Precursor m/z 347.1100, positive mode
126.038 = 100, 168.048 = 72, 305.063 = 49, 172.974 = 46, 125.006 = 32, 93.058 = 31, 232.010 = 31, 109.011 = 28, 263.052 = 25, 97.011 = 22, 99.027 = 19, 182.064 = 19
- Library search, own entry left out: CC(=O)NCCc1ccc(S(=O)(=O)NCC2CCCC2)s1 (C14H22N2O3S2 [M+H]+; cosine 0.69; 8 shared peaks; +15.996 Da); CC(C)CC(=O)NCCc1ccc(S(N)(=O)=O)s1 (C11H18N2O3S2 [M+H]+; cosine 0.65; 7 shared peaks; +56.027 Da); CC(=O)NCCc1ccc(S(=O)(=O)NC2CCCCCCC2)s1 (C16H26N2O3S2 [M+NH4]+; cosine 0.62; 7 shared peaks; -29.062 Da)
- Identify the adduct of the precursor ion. [M+H]+
- Suggest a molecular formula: C14H22N2O4S2
- Which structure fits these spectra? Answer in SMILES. CC(=O)NCCc1ccc(S(=O)(=O)N2CC(OC(C)C)C2)s1
- What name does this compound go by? N-[2-(5-{[3-(propan-2-yloxy)azetidin-1-yl]sulfonyl}thiophen-2-yl)ethyl]acetamide
- MS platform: Bruker timsTOF Pro 2
- Which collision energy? stepped 20/40/60 eV
- CCS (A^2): 173.8
